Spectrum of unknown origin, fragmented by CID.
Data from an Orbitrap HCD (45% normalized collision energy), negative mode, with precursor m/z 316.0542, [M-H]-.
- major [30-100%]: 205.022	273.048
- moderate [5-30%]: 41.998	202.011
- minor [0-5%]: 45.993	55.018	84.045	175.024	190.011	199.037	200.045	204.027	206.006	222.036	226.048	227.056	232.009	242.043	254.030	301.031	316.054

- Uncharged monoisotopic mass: 317.0623
- Assign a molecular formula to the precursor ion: C12H9F3N3O4-
- Assign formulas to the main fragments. 273.048 C11H8F3N2O3-; 227.056 C11H8F3NO-; 41.998 CNO-
- What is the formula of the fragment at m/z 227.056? C11H8F3NO-
- NEUTRAL_LOSSES: CHNO (isocyanic acid) to 273.048
- Which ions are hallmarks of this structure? 41.998 = cyanate
- What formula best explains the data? C12H10F3N3O4
- Unsaturation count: 8
- What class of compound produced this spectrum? Azolidines / Imidazolidines
- What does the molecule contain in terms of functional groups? imide, nitro, urea, benzene ring, trifluoromethyl
- Any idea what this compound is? nilutamide
- Tentative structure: CC1(C)NC(=O)N(c2ccc([N+](=O)[O-])c(C(F)(F)F)c2)C1=O
